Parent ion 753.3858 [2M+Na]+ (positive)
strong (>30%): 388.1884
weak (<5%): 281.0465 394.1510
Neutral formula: C23H27NO3
Determine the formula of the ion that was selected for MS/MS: C46H54N2NaO6+
Which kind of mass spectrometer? Bruker timsTOF Pro 2
Collision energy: 20/40/60 eV combined
Collision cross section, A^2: 272.3
